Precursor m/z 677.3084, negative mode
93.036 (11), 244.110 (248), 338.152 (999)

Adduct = [2M-H]-
Formula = C19H21N3O3
Fragments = 338.152 C19H20N3O3-, 244.110 C13H14N3O2-
Smiles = CC(COc1ccccc1)NC(=O)c1ccc2c(c1)NC(=O)CN2C
Instrument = Bruker timsTOF Pro 2
Collision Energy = 40 eV
Ccs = 274.0
